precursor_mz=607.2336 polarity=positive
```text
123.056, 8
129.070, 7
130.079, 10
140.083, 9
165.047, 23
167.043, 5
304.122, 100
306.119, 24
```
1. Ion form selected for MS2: [2M+H]+
2. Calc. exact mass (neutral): 303.1138
3. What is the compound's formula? C16H18ClN3O
4. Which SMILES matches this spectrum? CCn1cc(C(=O)NC2CC(c3ccccc3Cl)C2)cn1
5. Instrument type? Bruker timsTOF Pro 2
6. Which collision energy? 20/40/60 eV combined
7. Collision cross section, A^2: 251.2
